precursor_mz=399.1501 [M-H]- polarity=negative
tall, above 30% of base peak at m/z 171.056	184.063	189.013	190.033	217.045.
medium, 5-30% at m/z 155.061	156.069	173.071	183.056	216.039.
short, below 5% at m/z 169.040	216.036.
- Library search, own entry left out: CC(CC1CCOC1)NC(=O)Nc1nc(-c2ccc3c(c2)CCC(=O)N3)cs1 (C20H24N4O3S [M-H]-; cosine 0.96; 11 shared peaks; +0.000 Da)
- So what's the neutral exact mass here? 400.1569
- Possible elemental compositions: C20H24N4O3S (+1.2 ppm), C13H24F3N6O3P (-6.5 ppm), C14H29N2O9P (-9.2 ppm); 129 CHNOPSFCl formulas within 10 ppm
- Which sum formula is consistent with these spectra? C20H24N4O3S
- What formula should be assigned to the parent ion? C20H23N4O3S-
- Which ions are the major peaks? 217.045 C11H9N2OS-; 216.036 C11H8N2OS-
- Tentative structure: CC1(CNC(=O)Nc2nc(-c3ccc4c(c3)CCC(=O)N4)cs2)CCOCC1
- Assigned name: 1-[(4-methyloxan-4-yl)methyl]-3-[4-(2-oxo-1,2,3,4-tetrahydroquinolin-6-yl)-1,3-thiazol-2-yl]urea
- MS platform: Bruker timsTOF Pro 2
- Collision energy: 60 eV
- Collision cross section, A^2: 210.2
